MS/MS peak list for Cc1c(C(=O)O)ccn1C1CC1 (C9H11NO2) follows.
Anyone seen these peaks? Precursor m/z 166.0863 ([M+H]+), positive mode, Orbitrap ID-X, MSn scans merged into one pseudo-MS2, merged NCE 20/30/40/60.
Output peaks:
major, >30%	122.096 [C8H12N+]
moderate, 5-30%	41.039 [C3H5+], 80.049 [C5H6N+], 81.057 [C5H7N+], 94.065 [C6H8N+], 106.065 [C7H8N+], 107.073 [C7H9N+], 148.076 [C9H10NO+], 166.086 [C9H12NO2+]
